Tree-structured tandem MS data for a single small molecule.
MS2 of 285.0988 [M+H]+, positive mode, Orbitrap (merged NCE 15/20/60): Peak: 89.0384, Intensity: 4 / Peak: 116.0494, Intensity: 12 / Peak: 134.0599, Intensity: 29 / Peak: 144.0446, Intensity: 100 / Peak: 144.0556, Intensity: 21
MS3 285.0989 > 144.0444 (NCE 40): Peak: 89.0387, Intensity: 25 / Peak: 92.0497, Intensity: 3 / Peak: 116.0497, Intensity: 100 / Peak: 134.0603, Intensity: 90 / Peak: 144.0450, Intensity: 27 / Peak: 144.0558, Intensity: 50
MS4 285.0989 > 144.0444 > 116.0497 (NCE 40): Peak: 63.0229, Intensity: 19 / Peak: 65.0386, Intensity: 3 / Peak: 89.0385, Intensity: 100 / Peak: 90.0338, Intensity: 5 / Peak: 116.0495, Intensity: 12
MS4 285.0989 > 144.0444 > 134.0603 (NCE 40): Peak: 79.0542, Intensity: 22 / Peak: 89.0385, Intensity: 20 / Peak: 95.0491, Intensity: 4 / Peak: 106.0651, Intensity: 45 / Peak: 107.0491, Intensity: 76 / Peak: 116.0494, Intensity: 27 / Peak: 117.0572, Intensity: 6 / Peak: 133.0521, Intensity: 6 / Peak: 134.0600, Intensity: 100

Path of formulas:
C14H13N4O3+ -(C5H7N3O2)-> C9H6NO+ -(CO)-> C8H6N+
MolecularFormula: C14H12N4O3
Which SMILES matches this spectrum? COC(=O)c1[nH]ncc1NC(=O)c1ccc2cc[nH]c2c1
